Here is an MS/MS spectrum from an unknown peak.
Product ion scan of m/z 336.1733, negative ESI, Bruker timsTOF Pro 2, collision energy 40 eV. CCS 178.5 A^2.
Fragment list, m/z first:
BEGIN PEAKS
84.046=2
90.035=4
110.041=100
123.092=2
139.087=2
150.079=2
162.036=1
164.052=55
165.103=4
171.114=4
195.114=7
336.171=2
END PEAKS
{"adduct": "[M-H]-", "formula": "C17H24FN3O3", "smiles": "O=C(CCN1CCN2CCOCC2(CO)C1)Nc1cccc(F)c1"}
